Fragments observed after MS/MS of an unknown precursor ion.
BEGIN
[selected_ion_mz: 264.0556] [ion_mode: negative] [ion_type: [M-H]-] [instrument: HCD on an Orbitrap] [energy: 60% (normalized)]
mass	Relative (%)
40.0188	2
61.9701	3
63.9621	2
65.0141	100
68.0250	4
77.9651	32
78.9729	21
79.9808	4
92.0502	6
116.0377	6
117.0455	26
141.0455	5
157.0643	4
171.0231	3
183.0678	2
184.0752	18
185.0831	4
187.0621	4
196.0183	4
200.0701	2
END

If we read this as [M-H]-, the neutral should be 264.0556 + 1.0073 = 265.0629 Da.
The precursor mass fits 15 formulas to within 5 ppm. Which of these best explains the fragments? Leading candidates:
C10H11N5O2S -1.8 ppm, 100%
C10H8F5N3 -3.6 ppm, 61%
C12H12ClN3O2 +4.0 ppm, 60%
C11H12N3O3P +4.7 ppm, 60%
The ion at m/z 77.9651 discriminates the candidates: C10H11N5O2S gives NO2S-, while C10H8F5N3 offers no subformula.
Top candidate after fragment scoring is C10H11N5O2S at -1.8 ppm with RDBE 8.
Fragment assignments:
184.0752 C10H8N4-, loss of H2NO2S
92.0502 C6H6N-, loss of C4H4N4O2S
79.9808 H2NO2S-, loss of C10H8N4
78.9729 HNO2S-, loss of C10H9N4
77.9651 NO2S-, loss of C10H10N4
Here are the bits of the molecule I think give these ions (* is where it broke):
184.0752 *c1ccc(Nc2cc(N)ncn2)cc1
92.0502 *Nc1ccc(*)cc1
79.9808 *S(N)(=O)=O
78.9729 *S(N)(=O)=O
The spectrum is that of 4-[(6-AMINO-4-PYRIMIDINYL)AMINO]BENZENESULFONAMIDE, C10H11N5O2S, SMILES Nc1cc(Nc2ccc(S(N)(=O)=O)cc2)ncn1.
Which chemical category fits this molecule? Benzenoids > Benzene and substituted derivatives > Benzenesulfonamides
